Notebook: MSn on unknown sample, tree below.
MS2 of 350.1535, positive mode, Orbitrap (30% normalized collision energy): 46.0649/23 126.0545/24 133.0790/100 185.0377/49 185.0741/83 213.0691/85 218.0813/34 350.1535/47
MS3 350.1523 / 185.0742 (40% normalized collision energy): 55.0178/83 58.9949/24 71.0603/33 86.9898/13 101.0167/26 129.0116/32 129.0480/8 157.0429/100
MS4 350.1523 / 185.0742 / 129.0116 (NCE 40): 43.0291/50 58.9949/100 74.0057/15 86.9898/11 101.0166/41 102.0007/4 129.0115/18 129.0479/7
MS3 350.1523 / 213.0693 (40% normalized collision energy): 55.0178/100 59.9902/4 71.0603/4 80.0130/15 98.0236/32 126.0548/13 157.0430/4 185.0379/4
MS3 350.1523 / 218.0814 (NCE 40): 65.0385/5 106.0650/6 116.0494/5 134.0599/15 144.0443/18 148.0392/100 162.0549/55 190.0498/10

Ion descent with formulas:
C17H24N3O3S+, minus C9H11NO2 gives C8H13N2OS+, minus C4H8 gives C4H5N2OS+
C17H24N3O3S+, minus C8H11NO gives C9H13N2O2S+
C17H24N3O3S+, minus C5H12N2S gives C12H12NO3+
{"adduct": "[M+H]+", "formula": "C17H23N3O3S", "smiles": "CCN=C1SC(C(=O)Nc2cccc(OCC)c2)CC(=O)N1CC"}
